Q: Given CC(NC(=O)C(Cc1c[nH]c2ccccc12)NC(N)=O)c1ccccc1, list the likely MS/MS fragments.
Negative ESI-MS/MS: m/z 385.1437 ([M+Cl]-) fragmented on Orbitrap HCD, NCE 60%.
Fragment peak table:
41.9981 100 CNO-
44.9977 65
92.0501 37
118.0295 13
119.0498 45 C8H7O-
135.0558 94
161.0354 19
